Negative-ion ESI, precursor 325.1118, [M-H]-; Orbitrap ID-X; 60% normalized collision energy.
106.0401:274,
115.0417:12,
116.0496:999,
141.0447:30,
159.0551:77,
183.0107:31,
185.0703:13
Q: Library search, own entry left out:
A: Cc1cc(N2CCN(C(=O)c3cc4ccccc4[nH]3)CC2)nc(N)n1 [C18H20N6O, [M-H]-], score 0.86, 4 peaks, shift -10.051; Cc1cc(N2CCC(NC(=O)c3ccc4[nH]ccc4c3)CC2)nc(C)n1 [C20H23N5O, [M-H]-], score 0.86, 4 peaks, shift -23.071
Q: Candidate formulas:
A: C14H16F2N4O3 (+0.1 ppm), C13H23FO6S (-2.6 ppm), C17H18N4OS (-3.2 ppm), C8H17F2N8O2P (+3.3 ppm), C17H24ClO2P (-3.6 ppm); 28 CHNOPSFCl formulas within 5 ppm
Q: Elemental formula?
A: C17H18N4OS
Q: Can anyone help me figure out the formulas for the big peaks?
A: 159.0551 C9H7N2O-; 116.0496 C8H6N-
Q: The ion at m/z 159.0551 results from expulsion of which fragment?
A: C8H10N2S
